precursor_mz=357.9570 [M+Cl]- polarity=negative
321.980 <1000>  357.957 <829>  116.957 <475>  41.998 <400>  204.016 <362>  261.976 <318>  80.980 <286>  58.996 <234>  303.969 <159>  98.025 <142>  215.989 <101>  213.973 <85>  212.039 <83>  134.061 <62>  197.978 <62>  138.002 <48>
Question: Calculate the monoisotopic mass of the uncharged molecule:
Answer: 322.9875
Question: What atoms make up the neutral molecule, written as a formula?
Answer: C11H14ClNO2S3
Question: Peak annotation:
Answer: 321.980 C11H13ClNO2S3-, 116.957 C4H2ClS-, 41.998 CNO-
Question: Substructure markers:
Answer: 41.998 = cyanate
Question: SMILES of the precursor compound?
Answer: O=C(NCC1(O)CSCCSC1)c1ccc(Cl)s1
Question: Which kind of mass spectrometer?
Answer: Orbitrap ID-X, MSn scans merged into one pseudo-MS2
Question: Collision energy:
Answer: merged NCE 15/20/40/60
